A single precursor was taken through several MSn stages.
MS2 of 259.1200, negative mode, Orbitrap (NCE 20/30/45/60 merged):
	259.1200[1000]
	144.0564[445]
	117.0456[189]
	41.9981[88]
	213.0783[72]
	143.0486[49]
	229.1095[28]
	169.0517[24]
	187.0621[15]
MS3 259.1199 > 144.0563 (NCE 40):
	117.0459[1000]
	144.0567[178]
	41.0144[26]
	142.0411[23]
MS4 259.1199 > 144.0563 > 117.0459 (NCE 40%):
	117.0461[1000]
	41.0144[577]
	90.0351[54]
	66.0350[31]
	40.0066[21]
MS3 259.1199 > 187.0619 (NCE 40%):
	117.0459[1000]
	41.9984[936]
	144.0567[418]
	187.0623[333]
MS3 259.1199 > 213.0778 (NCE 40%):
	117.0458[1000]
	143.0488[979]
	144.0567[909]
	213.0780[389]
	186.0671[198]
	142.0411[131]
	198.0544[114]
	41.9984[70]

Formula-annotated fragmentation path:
C13H15N4O2- -(C5H9NO2)-> C8H6N3- -(CHN)-> C7H5N2-
C13H15N4O2- -(C4H8O)-> C9H7N4O-
C13H15N4O2- -(C2H6O)-> C11H9N4O-
adduct: [M-H]-
formula: C13H16N4O2
smiles: CCC(CO)NC(=O)c1ccc2c(N)ncnc2c1
